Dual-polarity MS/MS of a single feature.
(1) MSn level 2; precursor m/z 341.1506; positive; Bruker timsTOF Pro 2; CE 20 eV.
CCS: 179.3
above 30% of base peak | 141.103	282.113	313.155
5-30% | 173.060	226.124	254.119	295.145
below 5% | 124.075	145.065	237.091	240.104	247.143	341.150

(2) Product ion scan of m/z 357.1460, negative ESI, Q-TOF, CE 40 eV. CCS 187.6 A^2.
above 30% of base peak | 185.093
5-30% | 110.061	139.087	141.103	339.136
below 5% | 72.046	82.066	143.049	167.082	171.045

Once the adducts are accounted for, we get 358.1539 from 341.1506 as [M+H-H2O]+; 358.1533 from 357.1460 as [M-H]-.
What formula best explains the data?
C19H22N2O5
Assign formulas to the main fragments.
from the [M+H-H2O]+ precursor, 313.155 C18H21N2O3+; 295.145 C18H19N2O2+; 282.113 C17H16NO3+; 254.119 C16H16NO2+; 141.103 C7H13N2O+
Structure, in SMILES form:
CNC(=O)C1CCC(C(=O)O)N(C(=O)Cc2coc3cc(C)ccc23)C1
